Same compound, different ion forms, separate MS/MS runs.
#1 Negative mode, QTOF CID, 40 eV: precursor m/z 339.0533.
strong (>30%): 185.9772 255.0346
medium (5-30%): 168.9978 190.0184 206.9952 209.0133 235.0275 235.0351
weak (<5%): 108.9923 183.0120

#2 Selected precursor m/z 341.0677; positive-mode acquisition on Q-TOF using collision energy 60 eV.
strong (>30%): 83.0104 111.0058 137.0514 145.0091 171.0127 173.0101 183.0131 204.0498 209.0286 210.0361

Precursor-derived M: 340.0606 from 339.0533 as [M-H]-, 340.0604 from 341.0677 as [M+H]+.
- From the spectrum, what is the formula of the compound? C13H13ClF4N2O2
- Assigned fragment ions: from the [M+H]+ precursor, 137.0514 C7H6FN2+; 111.0058 C3H2F3O+; 83.0104 C2H2F3+
- SMILES: O=C(CC(F)(F)F)Nc1ccc(Cl)c(F)c1N1CCOCC1
